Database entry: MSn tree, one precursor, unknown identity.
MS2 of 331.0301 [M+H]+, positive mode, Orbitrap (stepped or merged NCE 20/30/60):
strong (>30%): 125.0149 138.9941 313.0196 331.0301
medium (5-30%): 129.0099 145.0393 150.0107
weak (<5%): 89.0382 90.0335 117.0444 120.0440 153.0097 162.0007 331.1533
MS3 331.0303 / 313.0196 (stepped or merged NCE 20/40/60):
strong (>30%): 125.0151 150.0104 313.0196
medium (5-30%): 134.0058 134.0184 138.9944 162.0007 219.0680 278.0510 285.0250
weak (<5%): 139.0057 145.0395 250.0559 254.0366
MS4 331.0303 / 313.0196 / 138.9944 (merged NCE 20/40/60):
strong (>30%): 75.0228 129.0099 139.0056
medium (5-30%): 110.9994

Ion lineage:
C16H12ClN2O2S+, minus H2O gives C16H10ClN2OS+, minus C9H6N2S gives C7H4ClO+
FORMULA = C16H11ClN2O2S
SMILES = O=C(CSc1nc(=O)c2ccccc2[nH]1)c1ccc(Cl)cc1
